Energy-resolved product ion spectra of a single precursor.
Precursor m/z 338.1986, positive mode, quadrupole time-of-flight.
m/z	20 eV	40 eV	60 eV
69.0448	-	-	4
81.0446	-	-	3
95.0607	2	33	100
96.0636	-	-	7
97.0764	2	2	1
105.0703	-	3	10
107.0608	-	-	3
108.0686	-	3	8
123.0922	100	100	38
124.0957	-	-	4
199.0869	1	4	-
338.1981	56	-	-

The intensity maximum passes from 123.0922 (C7H11N2+) at low energy to 95.0607 (C5H7N2+) at high energy.
{"adduct": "[M+H]+", "fragments": "123.0922 C7H11N2+, 105.0703 C8H9+, 95.0607 C5H7N2+", "formula": "C19H23N5O", "smiles": "CCn1ccnc1C(C)NC(=O)c1ccn(CCc2ccccc2)n1"}
